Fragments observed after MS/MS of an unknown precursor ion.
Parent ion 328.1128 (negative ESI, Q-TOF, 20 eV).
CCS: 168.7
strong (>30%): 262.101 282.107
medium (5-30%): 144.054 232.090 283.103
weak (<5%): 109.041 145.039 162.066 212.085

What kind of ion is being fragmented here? [M+HCOO]-. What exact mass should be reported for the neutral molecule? 283.1132. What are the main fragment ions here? 282.107 C13H14F2N3O2-; 162.066 C8H8N3O-. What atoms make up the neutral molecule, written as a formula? C13H15F2N3O2. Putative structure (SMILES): OCC1CC(F)(F)CN1Cc1ccc(-c2ccn[nH]2)o1.
